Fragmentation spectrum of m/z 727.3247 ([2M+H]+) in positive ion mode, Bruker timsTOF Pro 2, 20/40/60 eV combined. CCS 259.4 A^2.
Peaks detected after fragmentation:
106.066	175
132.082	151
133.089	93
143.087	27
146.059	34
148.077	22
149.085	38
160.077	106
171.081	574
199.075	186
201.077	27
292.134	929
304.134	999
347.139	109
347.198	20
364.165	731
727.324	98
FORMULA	C21H21N3O3
PRECURSOR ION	C42H43N6O6+
SMILES	CC(Oc1cccc2ccccc12)C(=O)Nc1ccc(CNC(N)=O)cc1
